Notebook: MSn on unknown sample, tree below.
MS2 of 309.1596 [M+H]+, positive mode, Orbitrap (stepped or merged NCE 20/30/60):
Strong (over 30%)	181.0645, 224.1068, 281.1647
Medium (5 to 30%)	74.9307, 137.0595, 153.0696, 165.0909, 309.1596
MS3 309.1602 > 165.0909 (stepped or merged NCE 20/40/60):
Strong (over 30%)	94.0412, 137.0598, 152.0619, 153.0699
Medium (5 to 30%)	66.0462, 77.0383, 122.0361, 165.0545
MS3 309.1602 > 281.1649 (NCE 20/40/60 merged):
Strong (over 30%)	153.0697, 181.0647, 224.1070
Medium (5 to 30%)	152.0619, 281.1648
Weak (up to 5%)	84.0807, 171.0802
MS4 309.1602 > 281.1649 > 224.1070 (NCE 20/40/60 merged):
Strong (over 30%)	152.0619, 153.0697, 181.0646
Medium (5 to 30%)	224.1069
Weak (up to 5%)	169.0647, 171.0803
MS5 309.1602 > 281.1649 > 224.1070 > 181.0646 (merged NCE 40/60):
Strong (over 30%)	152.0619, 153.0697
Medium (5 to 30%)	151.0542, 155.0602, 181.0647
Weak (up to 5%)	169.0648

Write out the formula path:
C19H21N2O2+ -(CO)-> C18H21N2O+ -(C3H7N)-> C15H14NO+ -(C2H5N)-> C13H9O+
1. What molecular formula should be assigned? C19H20N2O2
2. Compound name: 4-(biphenyl-4-ylcarbonyl)-3-ethylpiperazin-2-one
3. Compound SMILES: CCC1C(=O)NCCN1C(=O)c1ccc(-c2ccccc2)cc1
